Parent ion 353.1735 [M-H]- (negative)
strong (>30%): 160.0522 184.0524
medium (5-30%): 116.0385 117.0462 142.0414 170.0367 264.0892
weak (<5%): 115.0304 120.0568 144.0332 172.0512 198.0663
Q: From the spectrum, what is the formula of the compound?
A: C18H22N6O2
Q: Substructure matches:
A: tertiary amine, benzene ring, morpholine, pyrazole, pyrimidine
Q: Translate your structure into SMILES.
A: CN1CCOC(CNc2nc3ccccc3c(=O)[nH]2)C1c1ccnn1C
Q: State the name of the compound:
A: 2-({[(2S,3S)-4-methyl-3-(1-methyl-1H-pyrazol-5-yl)morpholin-2-yl]methyl}amino)-3,4-dihydroquinazolin-4-one
Q: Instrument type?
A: Bruker timsTOF Pro 2
Q: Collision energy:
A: 60 eV
Q: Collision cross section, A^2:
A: 185.2
